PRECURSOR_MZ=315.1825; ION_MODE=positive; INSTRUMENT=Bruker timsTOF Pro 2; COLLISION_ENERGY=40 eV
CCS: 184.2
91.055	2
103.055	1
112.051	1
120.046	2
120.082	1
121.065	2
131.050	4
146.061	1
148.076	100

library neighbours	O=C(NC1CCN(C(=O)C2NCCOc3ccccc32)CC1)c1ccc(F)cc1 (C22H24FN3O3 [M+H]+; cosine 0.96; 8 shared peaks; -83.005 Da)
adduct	[M+H]+
formula	C17H22N4O2
precursor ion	C17H23N4O2+
fragments	148.076 C9H10NO+, 131.050 C9H7O+
smiles	CC(C)Cn1cc(NC(=O)C2NCCOc3ccccc32)cn1
